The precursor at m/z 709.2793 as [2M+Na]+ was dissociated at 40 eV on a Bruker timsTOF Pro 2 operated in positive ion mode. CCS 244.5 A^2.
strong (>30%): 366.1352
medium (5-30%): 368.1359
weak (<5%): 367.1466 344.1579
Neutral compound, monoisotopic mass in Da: 343.1451
Molecular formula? C19H22ClN3O
The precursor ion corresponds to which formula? C38H44Cl2N6NaO2+
